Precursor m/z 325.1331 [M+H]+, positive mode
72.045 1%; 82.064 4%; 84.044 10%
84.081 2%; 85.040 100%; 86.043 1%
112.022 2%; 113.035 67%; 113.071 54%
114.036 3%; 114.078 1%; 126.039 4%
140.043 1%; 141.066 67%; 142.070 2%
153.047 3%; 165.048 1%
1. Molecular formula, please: C14H20N4O3S
2. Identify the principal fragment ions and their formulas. 141.066 C6H9N2O2+, 113.071 C5H9N2O+, 113.035 C4H5N2O2+, 85.040 C3H5N2O+, 84.044 C4H6NO+
3. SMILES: Cc1csc(C2CN(CCCN3C(=O)CNC3=O)CCO2)n1
4. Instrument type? Bruker timsTOF Pro 2
5. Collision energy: 60 eV
6. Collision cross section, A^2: 176.9
